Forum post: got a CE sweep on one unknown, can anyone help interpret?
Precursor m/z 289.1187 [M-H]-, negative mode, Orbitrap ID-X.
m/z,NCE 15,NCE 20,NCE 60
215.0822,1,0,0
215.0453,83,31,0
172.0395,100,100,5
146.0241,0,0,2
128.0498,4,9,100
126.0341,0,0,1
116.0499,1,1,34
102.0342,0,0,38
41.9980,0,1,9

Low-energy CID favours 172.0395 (C10H6NO2-), whereas high-energy CID favours 128.0498 (C9H6N-).
Main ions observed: 215.0453 C11H7N2O3-, 172.0395 C10H6NO2-, 128.0498 C9H6N-, 116.0499 C8H6N-, 102.0342 C7H4N-
Molecular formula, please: C15H18N2O4
Into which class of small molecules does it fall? Carboxylic acids and derivatives
Putative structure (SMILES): CC(C)(C)OC(=O)NC(Cc1ccc(C#N)cc1)C(=O)O
